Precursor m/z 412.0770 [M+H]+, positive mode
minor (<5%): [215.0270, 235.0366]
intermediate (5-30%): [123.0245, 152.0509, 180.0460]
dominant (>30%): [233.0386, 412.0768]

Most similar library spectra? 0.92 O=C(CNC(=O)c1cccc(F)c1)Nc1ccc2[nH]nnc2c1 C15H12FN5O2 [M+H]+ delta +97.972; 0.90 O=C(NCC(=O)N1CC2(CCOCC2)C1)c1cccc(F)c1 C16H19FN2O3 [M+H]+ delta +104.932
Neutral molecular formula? C20H14FN3O4S
Present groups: ester, amide, benzene ring, thiazole, pyrimidine, aryl fluoride
Structure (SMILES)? O=C(CNC(=O)c1ccccc1F)OCc1cc(=O)n2c(n1)sc1ccccc12
Which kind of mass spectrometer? Bruker timsTOF Pro 2
Collision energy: 20 eV
CCS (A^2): 188.6
